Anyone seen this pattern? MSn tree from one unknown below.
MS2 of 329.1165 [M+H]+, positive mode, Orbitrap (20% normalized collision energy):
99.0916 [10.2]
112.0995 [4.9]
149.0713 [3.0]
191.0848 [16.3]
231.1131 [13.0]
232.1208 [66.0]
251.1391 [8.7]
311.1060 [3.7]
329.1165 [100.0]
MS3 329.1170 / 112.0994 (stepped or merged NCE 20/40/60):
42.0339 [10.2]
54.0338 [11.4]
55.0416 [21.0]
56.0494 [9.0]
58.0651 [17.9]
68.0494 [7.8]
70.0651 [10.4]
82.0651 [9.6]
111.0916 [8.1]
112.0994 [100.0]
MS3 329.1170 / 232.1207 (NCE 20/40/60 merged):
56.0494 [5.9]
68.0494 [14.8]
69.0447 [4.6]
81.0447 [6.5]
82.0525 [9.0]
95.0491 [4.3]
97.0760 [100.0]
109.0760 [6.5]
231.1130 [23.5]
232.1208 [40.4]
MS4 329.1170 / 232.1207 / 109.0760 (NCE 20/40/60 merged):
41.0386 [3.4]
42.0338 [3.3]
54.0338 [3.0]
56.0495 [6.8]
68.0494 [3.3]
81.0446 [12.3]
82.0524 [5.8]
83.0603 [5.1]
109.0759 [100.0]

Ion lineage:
C14H21N2O5S+, minus C8H9O5S gives C6H12N2+
C14H21N2O5S+, minus CH5O3S gives C13H16N2O2+, minus C7H7O2 gives C6H9N2+
formula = C14H20N2O5S
smiles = C1CN(CCOc2cccc(C(=O)O)c2)CCN1S(C)(=O)=O
